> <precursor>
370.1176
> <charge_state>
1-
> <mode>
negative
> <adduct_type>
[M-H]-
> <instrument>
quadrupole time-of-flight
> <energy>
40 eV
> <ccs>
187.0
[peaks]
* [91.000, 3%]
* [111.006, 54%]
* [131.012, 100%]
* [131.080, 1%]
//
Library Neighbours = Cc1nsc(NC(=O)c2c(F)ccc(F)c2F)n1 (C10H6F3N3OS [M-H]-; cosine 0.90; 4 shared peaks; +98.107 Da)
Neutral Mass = 371.1245
Formula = C20H16F3N3O
Name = N-(3-cyclopropyl-4-methyl-1-phenyl-1H-pyrazol-5-yl)-2,4,6-trifluorobenzamide
Smiles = Cc1c(C2CC2)nn(-c2ccccc2)c1NC(=O)c1c(F)cc(F)cc1F
